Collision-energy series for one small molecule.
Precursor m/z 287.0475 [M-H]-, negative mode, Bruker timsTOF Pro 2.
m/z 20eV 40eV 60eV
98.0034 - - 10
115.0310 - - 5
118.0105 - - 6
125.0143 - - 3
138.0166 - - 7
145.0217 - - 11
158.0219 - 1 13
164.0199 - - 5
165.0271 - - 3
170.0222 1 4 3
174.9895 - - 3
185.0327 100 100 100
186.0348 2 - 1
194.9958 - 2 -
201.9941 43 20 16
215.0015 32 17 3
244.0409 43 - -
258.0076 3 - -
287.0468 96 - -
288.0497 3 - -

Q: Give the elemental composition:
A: C12H11F3N2OS
Q: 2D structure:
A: CCC(Sc1ccc(C#N)c(C(F)(F)F)c1)C(N)=O
